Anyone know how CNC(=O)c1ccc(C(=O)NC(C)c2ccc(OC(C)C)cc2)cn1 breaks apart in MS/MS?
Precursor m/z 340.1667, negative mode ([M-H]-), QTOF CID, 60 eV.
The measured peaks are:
* 118.0301   100
* 135.0562   46
* 225.0669   32
* 121.0297   28
* 78.0356   27
* 76.0205   9
* 109.0403   7
* 146.0239   5
* 92.0259   4
* 117.0449   3
* 282.0908   3
